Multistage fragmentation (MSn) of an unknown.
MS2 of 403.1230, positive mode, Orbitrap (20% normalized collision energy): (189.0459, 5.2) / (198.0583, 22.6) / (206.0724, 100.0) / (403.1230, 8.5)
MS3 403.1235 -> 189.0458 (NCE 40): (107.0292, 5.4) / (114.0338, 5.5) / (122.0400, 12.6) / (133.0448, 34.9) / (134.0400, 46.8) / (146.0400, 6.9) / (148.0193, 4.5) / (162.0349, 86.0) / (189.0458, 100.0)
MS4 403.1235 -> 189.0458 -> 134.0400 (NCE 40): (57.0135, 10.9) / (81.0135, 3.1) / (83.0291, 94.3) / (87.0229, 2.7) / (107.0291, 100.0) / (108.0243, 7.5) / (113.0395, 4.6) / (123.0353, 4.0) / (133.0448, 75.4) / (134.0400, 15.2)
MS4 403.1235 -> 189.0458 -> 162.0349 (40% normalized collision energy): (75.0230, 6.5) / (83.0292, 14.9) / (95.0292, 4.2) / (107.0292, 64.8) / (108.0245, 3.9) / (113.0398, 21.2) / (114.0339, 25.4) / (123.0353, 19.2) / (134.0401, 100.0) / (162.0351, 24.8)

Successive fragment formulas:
C19H20FN4O3S+ -(C9H14N2O2S)-> C10H6FN2O+ -(C2HNO)-> C8H5FN+
C19H20FN4O3S+ -(C9H14N2O2S)-> C10H6FN2O+ -(CHN)-> C9H5FNO+
{"adduct": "[M+H]+", "formula": "C19H19FN4O3S", "smiles": "CNS(=O)(=O)c1cccc(C(C)NC(=O)c2cn[nH]c2-c2ccccc2F)c1"}
